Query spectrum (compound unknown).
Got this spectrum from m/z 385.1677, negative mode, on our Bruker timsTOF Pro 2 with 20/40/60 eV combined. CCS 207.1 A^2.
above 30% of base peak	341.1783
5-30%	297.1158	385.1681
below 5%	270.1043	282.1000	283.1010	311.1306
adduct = [M-H]-
formula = C23H22N4O2
smiles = C(=C1CN(CC)Cc2c1nc1ccccc1c2C(=O)O)c1cc(C#N)n(C)c1C
